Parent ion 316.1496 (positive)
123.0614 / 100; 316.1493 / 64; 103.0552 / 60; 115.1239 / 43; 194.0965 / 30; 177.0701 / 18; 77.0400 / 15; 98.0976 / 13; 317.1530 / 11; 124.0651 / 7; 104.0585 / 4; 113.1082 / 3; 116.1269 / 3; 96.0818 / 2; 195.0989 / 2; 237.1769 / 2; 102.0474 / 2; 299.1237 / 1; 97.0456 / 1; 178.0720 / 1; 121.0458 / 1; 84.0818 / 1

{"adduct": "[M+H]+", "formula": "C14H22FN3O2S", "precursor_ion": "C14H23FN3O2S+", "smiles": "N(CC1CCCN(C(C)c2ccccc2F)C1)S(N)(=O)=O", "instrument": "Bruker timsTOF Pro 2", "collision_energy": "20/40/60 eV combined", "ccs": "168.8"}
